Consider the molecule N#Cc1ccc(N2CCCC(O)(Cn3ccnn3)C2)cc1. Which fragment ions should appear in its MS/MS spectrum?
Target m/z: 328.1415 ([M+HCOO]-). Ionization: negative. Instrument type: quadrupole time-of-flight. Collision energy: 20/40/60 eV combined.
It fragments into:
>30%: 282.138	199.087	68.026	143.062 | 5-30%: 117.046	328.140	197.074	102.034	181.073 | <5%: 142.064
